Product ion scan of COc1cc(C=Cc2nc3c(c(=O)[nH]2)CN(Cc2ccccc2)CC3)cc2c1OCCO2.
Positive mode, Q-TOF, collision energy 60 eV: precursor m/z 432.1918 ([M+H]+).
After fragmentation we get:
          mass  rel. int. (%)          label
       91.0543            100          C7H7+
       96.0447              7
      120.0812              2        C8H10N+
      162.0556              3
      186.0775              6
      203.0586              8       C14H7N2+
      214.0758              7
      218.0817             17
      225.0661              2     C13H9N2O2+
      229.0984              3    C13H13N2O2+
      242.0699              6
      257.0916              8    C14H13N2O3+
      268.0960              3     C16H14NO3+
      269.0941              4
      270.1026              2
      297.0873              5    C16H13N2O4+
      298.0948              3
      313.1167             12    C17H17N2O4+
